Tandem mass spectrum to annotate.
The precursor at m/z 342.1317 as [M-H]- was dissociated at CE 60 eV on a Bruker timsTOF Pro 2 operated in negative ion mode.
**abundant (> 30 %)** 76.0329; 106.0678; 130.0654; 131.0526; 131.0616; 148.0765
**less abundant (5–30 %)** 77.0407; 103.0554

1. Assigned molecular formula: C17H20F3NO3
2. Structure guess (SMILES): O=C(CCc1ccc(C(=O)O)cc1)NC1CCCC(C(F)(F)F)C1
